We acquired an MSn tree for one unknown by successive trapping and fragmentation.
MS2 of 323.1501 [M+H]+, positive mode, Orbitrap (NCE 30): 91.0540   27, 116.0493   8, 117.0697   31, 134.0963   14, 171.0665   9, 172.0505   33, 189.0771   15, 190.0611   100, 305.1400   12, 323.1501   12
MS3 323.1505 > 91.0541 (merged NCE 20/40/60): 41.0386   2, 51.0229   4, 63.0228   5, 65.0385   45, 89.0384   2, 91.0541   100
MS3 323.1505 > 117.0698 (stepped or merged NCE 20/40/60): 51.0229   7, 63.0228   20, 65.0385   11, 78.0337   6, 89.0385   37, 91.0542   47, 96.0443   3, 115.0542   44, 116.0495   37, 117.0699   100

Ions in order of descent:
C18H19N4O2+ -(C11H12N4O2)-> C7H7+
C18H19N4O2+ -(C9H10N4O2)-> C9H9+
Question: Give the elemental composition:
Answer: C18H18N4O2
Question: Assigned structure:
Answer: O=C(NC(CO)Cc1ccccc1)c1cc(-c2ccccn2)n[nH]1
